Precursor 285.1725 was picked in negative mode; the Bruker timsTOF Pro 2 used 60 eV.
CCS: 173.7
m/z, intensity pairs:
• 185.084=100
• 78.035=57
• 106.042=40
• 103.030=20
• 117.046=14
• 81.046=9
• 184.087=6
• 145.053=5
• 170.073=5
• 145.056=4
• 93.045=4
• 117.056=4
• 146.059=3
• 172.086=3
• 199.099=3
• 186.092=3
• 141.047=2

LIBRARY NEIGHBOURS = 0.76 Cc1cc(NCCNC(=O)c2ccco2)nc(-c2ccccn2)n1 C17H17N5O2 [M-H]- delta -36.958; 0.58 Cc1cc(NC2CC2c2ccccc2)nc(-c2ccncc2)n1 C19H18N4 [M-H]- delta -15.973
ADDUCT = [M-H]-
FORMULA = C16H22N4O
FRAGMENTS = 185.084 C10H9N4-; 184.087 C11H10N3-; 170.073 C10H8N3-; 106.042 C5H4N3-; 78.035 C5H4N-
SMILES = Cc1cc(NC(CO)CC(C)C)nc(-c2ccncc2)n1
